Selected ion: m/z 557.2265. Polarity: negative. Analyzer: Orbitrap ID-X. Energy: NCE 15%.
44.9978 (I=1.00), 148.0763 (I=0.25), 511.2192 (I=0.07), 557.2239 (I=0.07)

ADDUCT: [M+HCOO]-
FORMULA: C29H31F3N2O3
GROUPS: amide, methoxy, tertiary amine, benzene ring, trifluoromethyl
SMILES: CNC(=O)C(c1ccccc1)N1CCc2cc(OC)c(OC)cc2C1CCc1ccc(C(F)(F)F)cc1
NAME: Almorexant
